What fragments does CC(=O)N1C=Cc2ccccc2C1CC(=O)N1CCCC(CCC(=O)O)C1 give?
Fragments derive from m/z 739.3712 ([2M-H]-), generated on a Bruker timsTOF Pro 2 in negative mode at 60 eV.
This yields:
**Dominant, above 30% of base peak** 156.103 [C8H14NO2-] / 198.114 [C10H16NO3-] / 369.181 [C21H25N2O4-]
**Intermediate, 5-30%** 327.172 [C19H23N2O3-]
CCS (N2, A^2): 260.5
